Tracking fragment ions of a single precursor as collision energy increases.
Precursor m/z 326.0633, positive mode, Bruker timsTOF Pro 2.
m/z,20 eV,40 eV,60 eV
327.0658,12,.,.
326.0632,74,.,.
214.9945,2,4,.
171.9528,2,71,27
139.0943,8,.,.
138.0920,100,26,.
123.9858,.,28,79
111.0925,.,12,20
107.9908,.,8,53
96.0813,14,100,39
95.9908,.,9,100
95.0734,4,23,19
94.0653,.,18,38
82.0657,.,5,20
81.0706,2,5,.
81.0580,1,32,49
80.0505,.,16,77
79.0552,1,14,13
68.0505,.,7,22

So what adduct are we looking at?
[M+H]+
Which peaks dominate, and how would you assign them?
171.9528 C5H2NO2S2+; 138.0920 C8H12NO+; 111.0925 C6H11N2+; 107.9908 C5H2NS+; 96.0813 C6H10N+; 95.0734 C6H9N+; 94.0653 C6H8N+; 82.0657 C5H8N+
Proposed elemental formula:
C13H15N3O3S2
Best-matching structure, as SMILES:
Cc1noc(C)c1CC(C)NS(=O)(=O)c1ccc(C#N)s1
